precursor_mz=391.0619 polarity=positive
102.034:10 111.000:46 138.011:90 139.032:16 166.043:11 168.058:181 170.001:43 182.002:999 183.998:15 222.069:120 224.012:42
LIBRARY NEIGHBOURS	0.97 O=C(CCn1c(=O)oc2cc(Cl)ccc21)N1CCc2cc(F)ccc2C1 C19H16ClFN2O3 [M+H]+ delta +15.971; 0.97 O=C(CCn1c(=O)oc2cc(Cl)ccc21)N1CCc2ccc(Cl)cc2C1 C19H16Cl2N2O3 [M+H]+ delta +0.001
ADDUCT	[M+H]+
NEUTRAL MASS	390.0538
FORMULA	C19H16Cl2N2O3
SMILES	O=C(CCn1c(=O)oc2cc(Cl)ccc21)N1CCc2cc(Cl)ccc2C1
INSTRUMENT	Bruker timsTOF Pro 2
COLLISION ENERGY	40 eV
CCS	194.5
